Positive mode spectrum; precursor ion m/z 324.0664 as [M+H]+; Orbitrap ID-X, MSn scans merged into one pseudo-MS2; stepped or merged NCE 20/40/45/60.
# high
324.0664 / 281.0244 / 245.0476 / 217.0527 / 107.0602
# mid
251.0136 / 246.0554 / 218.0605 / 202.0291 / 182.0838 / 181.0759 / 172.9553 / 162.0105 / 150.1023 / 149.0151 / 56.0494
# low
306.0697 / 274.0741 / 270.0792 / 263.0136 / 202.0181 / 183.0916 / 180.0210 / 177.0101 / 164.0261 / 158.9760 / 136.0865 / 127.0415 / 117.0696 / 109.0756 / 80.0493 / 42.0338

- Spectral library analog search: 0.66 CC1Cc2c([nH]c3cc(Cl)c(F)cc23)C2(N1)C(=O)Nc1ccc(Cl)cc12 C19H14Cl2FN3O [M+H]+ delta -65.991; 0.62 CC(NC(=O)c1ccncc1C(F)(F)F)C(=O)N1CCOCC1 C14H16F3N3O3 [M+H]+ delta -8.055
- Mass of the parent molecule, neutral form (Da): 323.0592
- Possible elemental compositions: C15H15Cl2N3O (-0.3 ppm), C14H9N7OS (+0.6 ppm), C8H16F2NO8P (+3.0 ppm), C11H7F6N5 (-4.5 ppm), C8H12Cl2FN9 (+4.5 ppm); 41 CHNOPSFCl formulas within 5 ppm
- Suggest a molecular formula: C15H15Cl2N3O
- What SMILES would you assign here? O=C(C(=CN(C)C)c1ncc(C)[nH]1)c1ccc(Cl)cc1Cl
